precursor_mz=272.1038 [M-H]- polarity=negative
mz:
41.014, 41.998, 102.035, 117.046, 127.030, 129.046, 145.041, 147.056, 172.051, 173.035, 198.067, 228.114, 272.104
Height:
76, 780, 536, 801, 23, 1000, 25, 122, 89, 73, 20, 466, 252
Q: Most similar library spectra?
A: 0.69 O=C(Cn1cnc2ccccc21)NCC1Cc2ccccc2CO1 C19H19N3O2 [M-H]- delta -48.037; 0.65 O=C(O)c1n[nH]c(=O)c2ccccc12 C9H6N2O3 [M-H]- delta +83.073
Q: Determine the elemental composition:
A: C14H15N3O3
Q: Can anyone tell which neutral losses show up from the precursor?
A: CO2 (carbon dioxide) to 228.114
Q: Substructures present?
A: carboxylic acid; amide; benzene ring
Q: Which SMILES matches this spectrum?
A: O=C(O)CCCCNC(=O)c1ccc2nccnc2c1
Q: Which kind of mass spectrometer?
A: Orbitrap ID-X, MSn scans merged into one pseudo-MS2
Q: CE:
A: merged NCE 20/30/40/60
